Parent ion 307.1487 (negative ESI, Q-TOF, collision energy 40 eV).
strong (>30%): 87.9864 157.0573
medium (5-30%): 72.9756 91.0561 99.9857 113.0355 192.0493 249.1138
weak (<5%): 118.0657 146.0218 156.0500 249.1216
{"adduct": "[M-H]-", "candidate_formulas": "C16H24N2O2S (+0.4 ppm), C15H26ClFO3 (+1.7 ppm), C9H24N8S2 (-1.8 ppm), C11H25ClN6S (+3.2 ppm), C15H29ClO2S (-5.5 ppm); 27 CHNOPSFCl formulas within 10 ppm", "formula": "C16H24N2O2S", "fragments": "192.0493 C10H10NOS-; 157.0573 C7H11NOS-; 91.0561 C7H7-; 87.9864 C2H2NOS-; 72.9756 C2HOS-", "smiles": "CC(C)(C)C(Cc1ccccc1)NC(=O)CSCC(N)=O"}
